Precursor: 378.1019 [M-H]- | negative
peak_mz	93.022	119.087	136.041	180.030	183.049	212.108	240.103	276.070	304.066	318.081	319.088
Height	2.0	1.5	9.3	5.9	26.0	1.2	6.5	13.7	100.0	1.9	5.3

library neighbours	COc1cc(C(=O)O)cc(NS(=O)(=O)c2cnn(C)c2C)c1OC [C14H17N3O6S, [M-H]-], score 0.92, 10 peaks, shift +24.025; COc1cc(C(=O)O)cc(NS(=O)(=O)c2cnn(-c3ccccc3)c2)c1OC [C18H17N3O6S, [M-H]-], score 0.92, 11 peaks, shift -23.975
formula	C18H21NO6S
precursor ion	C18H20NO6S-
fragments	319.088 C16H17NO4S-; 304.066 C15H14NO4S-; 276.070 C14H14NO3S-; 183.049 C9H11O2S-; 180.030 C8H6NO4-; 136.041 C7H6NO2-
groups	carboxylic acid; methoxy; aniline nitrogen; sulfonamide; benzene ring
smiles	COc1cc(C(=O)O)cc(NS(=O)(=O)c2ccc(C(C)C)cc2)c1OC
instrument	Bruker timsTOF Pro 2
collision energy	40 eV
ccs	190.1
